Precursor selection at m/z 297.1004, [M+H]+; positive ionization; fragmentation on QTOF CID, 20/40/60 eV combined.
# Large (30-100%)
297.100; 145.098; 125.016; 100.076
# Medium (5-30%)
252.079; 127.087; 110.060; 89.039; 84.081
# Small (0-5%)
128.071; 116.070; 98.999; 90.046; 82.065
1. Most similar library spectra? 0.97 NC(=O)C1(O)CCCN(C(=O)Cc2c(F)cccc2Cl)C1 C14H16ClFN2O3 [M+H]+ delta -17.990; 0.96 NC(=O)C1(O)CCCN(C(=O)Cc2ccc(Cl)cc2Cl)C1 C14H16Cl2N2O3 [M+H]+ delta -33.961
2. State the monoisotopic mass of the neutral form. 296.0928
3. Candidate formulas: C14H17ClN2O3 (+1.2 ppm), C13H17N2O4P (+1.8 ppm), C11H18ClFN2O4 (-2.7 ppm), C9H17ClF4N2O2 (+5.6 ppm), C11H17FO8 (+8.0 ppm); 39 CHNOPSFCl formulas within 10 ppm
4. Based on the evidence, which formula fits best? C14H17ClN2O3
5. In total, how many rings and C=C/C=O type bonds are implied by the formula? 7
6. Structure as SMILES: NC(=O)C1(O)CCCN(C(=O)Cc2ccccc2Cl)C1
